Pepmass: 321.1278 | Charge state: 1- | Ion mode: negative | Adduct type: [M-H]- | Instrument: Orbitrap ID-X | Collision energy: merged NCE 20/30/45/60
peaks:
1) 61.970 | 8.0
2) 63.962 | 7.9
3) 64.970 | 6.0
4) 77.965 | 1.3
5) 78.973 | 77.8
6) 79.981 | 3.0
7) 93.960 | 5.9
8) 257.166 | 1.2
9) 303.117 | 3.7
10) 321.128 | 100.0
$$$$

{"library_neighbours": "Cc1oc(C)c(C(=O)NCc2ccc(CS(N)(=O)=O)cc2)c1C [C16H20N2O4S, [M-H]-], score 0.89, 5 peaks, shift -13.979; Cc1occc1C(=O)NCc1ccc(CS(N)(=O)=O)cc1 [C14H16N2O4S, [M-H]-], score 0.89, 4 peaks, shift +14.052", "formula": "C16H22N2O3S", "rdbe": "7", "smiles": "NS(=O)(=O)Cc1cccc(C(=O)NC2CC23CCCCC3)c1"}
